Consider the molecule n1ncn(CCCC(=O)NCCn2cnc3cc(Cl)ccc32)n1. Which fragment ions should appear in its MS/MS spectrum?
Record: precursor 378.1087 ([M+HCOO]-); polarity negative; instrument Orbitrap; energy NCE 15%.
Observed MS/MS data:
mid-size peaks: m/z 61.9881	69.0206 [CHN4-]
big peaks: m/z 151.0069 [C7H4ClN2-]	304.0968	332.1028 [C14H15ClN7O-]
